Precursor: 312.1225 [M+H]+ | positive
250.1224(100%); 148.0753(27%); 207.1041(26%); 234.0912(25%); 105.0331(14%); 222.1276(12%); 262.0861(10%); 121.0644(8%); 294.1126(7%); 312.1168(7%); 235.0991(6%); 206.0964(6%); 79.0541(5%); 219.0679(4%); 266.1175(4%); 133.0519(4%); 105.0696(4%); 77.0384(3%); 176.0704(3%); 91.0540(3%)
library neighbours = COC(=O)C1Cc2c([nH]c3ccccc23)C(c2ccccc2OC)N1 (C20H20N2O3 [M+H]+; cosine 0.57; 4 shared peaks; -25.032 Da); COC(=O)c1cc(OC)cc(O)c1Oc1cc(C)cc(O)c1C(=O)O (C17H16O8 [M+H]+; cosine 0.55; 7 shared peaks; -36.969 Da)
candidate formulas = C6H17F4N7OS (+0.3 ppm), C13H18ClN5O2 (+1.0 ppm), C18H17NO4 (-1.7 ppm); 23 CHNOPSFCl formulas within 5 ppm
formula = C18H17NO4
fragments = 262.0861 C17H12NO2+; 250.1224 C17H16NO+; 234.0912 C16H12NO+; 222.1276 C16H16N+; 207.1041 C15H13N+; 148.0753 C9H10NO+; 121.0644 C8H9O+; 105.0331 C7H5O+
rdbe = 11
groups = ester; lactam; alcohol; methoxy; benzene ring
smiles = COC(=O)C(O)(c1ccccc1)C1C(=O)N(C)c2ccccc21
instrument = Orbitrap ID-X, MSn scans merged into one pseudo-MS2
collision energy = merged NCE 15/20/40/60
